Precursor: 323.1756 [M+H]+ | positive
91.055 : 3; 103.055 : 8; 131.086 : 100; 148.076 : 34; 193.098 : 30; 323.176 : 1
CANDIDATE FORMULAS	C20H22N2O2 (+0.6 ppm), C15H23ClN6 (+3.3 ppm), C10H23FN8OS (-5.1 ppm), C8H19F5N8 (+9.4 ppm); 29 CHNOPSFCl formulas within 10 ppm
FORMULA	C20H22N2O2
NAME	2-(3,4-dihydro-2H-1,4-benzoxazin-4-yl)-N-(1-phenylcyclobutyl)acetamide
SMILES	O=C(CN1CCOc2ccccc21)NC1(c2ccccc2)CCC1
INSTRUMENT	Bruker timsTOF Pro 2
COLLISION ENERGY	20 eV
CCS	175.9
